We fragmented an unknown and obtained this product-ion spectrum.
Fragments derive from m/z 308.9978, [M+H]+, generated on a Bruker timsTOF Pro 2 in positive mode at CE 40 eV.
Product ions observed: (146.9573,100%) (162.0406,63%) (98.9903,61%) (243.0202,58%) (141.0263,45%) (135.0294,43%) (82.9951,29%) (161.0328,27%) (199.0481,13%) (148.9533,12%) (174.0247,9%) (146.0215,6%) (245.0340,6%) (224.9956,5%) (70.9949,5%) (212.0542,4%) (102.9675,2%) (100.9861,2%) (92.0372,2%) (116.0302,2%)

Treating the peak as [M+H]+ leaves a neutral of 308.9978 - 1.0073 = 307.9905 Da.
Of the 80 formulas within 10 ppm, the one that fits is C10H7F3N2O2S2 (+1.4 ppm, RDBE 7).
Key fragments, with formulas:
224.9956 C9H6FN2S2+, loss of CH2F2O2
162.0406 C6H5F3N2+, loss of C4H3O2S2
161.0328 C6H4F3N2+, loss of C4H4O2S2
146.9573 C4H3O2S2+, loss of C6H5F3N2
146.0215 C6H3F3N+, loss of C4H5NO2S2
141.0263 C6H3F2N2+, loss of C4H5FO2S2
82.9951 C4H3S+, loss of C6H5F3N2O2S
Observed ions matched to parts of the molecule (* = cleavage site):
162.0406 *Nc1cc(C(F)(F)F)ccn1
161.0328 *Nc1cc(C(F)(F)F)ccn1
146.9573 *S(=O)(=O)c1cccs1
146.0215 *c1cc(C(F)(F)F)ccn1
Assigned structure O=S(=O)(Nc1cc(C(F)(F)F)ccn1)c1cccs1; molecular formula C10H7F3N2O2S2.
